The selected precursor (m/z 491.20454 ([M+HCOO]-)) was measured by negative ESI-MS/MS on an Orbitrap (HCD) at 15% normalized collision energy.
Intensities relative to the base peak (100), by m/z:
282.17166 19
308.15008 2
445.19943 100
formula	C24H26N6O3
fragments	445.19943 C24H25N6O3-
neutral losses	CH2O2 (formic acid from the adduct) to 445.19943
rdbe	15
smiles	C1Oc2ccc(NC(=O)N3CCN(c4cc(C)nc(Nc5ccc(C)cc5)n4)CC3)cc2O1
name	N-(2H-1,3-BENZODIOXOL-5-YL)-4-{6-METHYL-2-[(4-METHYLPHENYL)AMINO]PYRIMIDIN-4-YL}PIPERAZINE-1-CARBOXAMIDE
